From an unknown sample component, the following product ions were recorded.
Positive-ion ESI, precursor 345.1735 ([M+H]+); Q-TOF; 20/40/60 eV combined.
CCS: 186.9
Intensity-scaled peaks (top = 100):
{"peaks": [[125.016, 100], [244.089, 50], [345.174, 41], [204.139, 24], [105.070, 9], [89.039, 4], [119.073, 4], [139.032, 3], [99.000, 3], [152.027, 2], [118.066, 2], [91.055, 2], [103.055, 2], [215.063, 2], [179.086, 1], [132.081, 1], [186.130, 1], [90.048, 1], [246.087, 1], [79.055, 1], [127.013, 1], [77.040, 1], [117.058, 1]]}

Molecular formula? C20H25ClN2O. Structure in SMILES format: C1(O)CCN(Cc2ccc(CNCc3ccccc3Cl)cc2)CC1.
